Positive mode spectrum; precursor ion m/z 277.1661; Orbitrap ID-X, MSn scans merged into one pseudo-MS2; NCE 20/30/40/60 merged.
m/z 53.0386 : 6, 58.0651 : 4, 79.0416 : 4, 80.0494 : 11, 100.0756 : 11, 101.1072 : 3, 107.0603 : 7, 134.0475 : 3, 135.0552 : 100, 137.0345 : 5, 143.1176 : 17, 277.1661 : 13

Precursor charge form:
[M+H]+
Formula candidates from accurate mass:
C14H20N4O2 (+0.7 ppm), C14H28OS2 (+2.4 ppm), C11H21FN4O3 (-3.4 ppm), C9H21ClN8 (+3.8 ppm)
Composition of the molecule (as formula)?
C14H20N4O2
Can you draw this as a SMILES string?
CC(=O)N1CCCN(C(=O)Nc2ccncc2C)CC1
